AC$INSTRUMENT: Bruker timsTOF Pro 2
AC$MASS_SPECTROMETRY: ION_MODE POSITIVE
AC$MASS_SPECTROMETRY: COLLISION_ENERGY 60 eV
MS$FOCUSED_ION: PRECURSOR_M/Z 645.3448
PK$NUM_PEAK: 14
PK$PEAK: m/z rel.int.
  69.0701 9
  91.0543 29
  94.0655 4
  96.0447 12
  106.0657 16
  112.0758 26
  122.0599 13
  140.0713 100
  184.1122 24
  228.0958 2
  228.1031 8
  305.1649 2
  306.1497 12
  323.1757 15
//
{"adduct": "[2M+H]+", "formula": "C20H22N2O2", "rdbe": "11", "groups": "amide; lactam; benzene ring", "smiles": "CC1CC(C(=O)Nc2ccccc2Cc2ccccc2)CC(=O)N1"}
